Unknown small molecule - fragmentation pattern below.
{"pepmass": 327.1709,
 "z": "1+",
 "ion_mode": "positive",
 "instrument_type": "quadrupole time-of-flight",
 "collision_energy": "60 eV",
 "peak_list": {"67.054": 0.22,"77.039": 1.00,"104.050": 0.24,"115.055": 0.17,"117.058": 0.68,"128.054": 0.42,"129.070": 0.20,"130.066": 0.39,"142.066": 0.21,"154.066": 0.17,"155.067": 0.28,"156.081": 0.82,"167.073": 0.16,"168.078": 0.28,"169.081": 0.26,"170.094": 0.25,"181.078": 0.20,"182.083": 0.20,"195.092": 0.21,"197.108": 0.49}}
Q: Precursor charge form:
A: [M+H]+
Q: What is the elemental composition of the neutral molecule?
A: C19H22N2O3
Q: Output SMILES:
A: O=C(OCc1nn(-c2ccccc2)c2c1CCC2)C1(O)CCCC1
